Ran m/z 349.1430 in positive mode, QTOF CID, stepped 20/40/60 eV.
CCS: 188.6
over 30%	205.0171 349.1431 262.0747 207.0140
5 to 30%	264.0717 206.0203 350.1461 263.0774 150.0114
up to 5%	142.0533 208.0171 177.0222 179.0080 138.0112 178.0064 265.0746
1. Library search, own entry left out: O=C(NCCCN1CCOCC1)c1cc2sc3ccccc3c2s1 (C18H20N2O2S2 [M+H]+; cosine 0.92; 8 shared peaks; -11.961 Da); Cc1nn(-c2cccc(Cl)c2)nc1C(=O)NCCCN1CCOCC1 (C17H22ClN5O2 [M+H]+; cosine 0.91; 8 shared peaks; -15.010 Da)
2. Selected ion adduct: [M+H]+
3. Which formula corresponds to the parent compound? C17H21ClN4O2
4. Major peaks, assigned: 262.0747 C13H13ClN3O+, 205.0171 C10H6ClN2O+, 177.0222 C9H6ClN2+, 142.0533 C9H6N2+
5. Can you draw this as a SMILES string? O=C(NCCCN1CCOCC1)c1cnn(-c2ccc(Cl)cc2)c1
